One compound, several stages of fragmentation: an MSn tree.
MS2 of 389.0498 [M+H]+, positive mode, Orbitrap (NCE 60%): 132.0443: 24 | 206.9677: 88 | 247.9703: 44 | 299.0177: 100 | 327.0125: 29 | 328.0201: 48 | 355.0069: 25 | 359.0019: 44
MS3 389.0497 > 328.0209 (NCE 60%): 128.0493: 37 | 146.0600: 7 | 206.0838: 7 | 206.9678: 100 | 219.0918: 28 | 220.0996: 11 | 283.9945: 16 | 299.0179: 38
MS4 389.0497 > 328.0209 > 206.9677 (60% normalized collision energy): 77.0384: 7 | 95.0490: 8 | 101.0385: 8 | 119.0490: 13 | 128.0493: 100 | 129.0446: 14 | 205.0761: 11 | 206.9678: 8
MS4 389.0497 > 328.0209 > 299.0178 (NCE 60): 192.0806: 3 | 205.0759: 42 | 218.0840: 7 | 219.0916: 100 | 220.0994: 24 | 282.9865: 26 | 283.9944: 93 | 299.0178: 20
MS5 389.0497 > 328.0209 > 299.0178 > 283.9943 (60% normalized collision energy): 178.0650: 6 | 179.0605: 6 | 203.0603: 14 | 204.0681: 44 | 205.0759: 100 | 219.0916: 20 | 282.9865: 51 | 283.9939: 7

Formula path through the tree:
C18H18BrN2O3+ -(C2H5O2)-> C16H13BrN2O+ -(C7H7NO)-> C9H6BrN+
C18H18BrN2O3+ -(C2H5O2)-> C16H13BrN2O+ -(CHO)-> C15H12BrN2+ -(CH3)-> C14H9BrN2+
1. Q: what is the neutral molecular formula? C18H17BrN2O3
2. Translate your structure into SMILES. COc1cc(Nc2ccnc3ccc(Br)cc23)cc(OC)c1OC
3. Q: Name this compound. SGC-GAK-1
